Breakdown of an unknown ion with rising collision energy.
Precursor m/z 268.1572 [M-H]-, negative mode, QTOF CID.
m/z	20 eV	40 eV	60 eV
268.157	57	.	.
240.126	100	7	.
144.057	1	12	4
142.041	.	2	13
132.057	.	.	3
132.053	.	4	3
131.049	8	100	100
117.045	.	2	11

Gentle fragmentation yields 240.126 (C13H14N5-) as the main ion, while stronger fragmentation makes 131.049 (C7H5N3-) the main ion.
Fragments: 240.126 C13H14N5-, 144.057 C8H6N3-, 142.041 C8H4N3-, 131.049 C7H5N3-, 117.045 C7H5N2-
Formula: C15H19N5
Smiles: CCn1c(NCc2cc(C)nn2C)nc2ccccc21
